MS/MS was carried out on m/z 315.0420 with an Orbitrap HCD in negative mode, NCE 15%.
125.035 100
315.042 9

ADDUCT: [M-H]-
NEUTRAL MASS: 316.0493
CANDIDATE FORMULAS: C13H11F3N2O2S (-0.2 ppm), C21H7F3 (-2.2 ppm), C10H18ClFN2O2S2 (+3.3 ppm), C9H18FN2O3PS2 (+3.9 ppm), C10H12N4O6S (+4.8 ppm); 40 CHNOPSFCl formulas within 5 ppm
FORMULA: C13H11F3N2O2S
SMILES: O=c1cc(CSCc2cccc(C(F)(F)F)c2)[nH]c(=O)[nH]1
